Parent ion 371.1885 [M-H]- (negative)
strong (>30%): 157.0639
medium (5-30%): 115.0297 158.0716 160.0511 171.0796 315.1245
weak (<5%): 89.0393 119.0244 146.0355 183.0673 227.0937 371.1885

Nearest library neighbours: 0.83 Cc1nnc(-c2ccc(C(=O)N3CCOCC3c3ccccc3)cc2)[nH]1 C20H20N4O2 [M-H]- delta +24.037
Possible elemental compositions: C13H33N4O4PS (-0.6 ppm), C14H33ClN4O3S (-1.1 ppm), C15H26ClFN8 (+1.3 ppm), C23H24N4O (+2.1 ppm), C14H31Cl2FN6 (-3.6 ppm); 31 CHNOPSFCl formulas within 5 ppm
Suggest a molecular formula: C23H24N4O
Give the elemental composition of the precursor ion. C23H23N4O-
Connectivity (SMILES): Cc1nc(-c2ccc(C(=O)N3C4CCC3CC(c3ccccc3)C4)cc2)n[nH]1
Common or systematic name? (1R,3R,5S)-8-[4-(5-methyl-4H-1,2,4-triazol-3-yl)benzoyl]-3-phenyl-8-azabicyclo[3.2.1]octane
Instrument: Orbitrap ID-X
Collision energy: NCE 75%
